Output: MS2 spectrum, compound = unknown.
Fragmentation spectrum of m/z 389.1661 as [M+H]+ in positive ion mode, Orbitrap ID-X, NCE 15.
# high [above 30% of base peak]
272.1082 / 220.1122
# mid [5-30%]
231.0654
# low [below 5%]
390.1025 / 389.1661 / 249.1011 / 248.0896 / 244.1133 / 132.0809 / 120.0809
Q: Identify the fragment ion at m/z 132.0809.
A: C9H10N+
Q: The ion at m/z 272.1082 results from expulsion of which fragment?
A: C8H7N
Q: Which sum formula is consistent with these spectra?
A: C24H21FN2O2
Q: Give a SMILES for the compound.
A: c1ccc2c(C(CNC(=O)COc3ccc(F)cc3)c3ccccc3)c[nH]c2c1
